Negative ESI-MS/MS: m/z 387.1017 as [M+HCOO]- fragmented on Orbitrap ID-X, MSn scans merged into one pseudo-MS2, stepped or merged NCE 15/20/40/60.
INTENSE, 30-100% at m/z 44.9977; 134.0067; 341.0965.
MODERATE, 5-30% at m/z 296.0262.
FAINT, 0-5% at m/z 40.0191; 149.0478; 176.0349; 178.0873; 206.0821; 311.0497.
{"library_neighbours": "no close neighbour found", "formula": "C18H18N2O3S", "neutral_losses": "CH2O2 (formic acid from the adduct) to 341.0965", "rdbe": "11", "groups": "amide; methoxy; benzene ring; thiazole", "smiles": "c1c(C(C)NC(=O)c2ccc3ncsc3c2)ccc(OC)c1OC"}
